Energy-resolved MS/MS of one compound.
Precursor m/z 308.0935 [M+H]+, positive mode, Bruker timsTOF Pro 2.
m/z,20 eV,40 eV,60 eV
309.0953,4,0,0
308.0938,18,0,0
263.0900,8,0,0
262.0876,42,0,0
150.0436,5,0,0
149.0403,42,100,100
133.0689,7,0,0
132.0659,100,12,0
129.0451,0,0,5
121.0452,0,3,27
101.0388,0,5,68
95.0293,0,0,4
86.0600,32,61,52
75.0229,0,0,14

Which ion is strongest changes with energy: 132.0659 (C5H10NO3+) at the low end, 149.0403 (C9H6FO+) at the high end.
1. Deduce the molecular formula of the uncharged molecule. C15H14FNO5
2. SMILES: OC(=O)C1COCCN1C(=O)Cc1coc2cc(F)ccc12
